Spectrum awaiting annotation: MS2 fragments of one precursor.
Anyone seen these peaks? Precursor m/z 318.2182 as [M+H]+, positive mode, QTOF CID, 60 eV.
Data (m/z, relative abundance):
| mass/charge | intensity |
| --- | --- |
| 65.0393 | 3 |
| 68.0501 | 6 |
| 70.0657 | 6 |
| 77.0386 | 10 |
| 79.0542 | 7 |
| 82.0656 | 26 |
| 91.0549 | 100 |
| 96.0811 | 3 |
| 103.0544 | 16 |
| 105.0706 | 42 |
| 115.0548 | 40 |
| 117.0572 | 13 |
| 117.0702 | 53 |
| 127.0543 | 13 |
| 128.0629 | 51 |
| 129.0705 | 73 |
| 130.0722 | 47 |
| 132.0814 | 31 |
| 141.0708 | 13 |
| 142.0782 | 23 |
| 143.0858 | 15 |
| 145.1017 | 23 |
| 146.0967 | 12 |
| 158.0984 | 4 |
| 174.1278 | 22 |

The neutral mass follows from [M+H]+ as 318.2182 - 1.0073 = 317.2109 Da.
With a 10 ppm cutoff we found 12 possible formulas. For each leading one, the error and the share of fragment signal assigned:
C18H27N3O2 +1.9 ppm, 93%
C11H24FN9O +6.7 ppm, 56%
C13H25F2N7 -9.5 ppm, 46%
Formula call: C18H27N3O2 | +1.9 ppm | RDBE 7
Explained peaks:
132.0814 C9H10N+, loss of C9H18N2O2
130.0722 C5H10N2O2+, loss of C13H18N
129.0705 C10H9+, loss of C8H19N3O2
128.0629 C10H8+, loss of C8H20N3O2
117.0702 C9H9+, loss of C9H19N3O2
115.0548 C9H7+, loss of C9H21N3O2
105.0706 C8H9+, loss of C10H19N3O2
91.0549 C7H7+, loss of C11H21N3O2
82.0656 C5H8N+, loss of C13H20N2O2
So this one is 4-(aminomethyl)-N-[(3S)-oxan-3-yl]-4-phenylpiperidine-1-carboxamide, C18H27N3O2, with SMILES NCC1(c2ccccc2)CCN(C(=O)NC2CCCOC2)CC1.
